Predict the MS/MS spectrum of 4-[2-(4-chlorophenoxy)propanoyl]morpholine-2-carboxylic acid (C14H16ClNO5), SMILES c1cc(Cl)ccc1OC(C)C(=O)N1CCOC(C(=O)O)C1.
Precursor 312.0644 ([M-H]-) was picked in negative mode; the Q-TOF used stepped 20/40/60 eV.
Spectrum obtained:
126.9958:999 312.0646:935 152.0275:301 224.0483:132 130.0514:70 196.0528:67
Collision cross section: 170.9
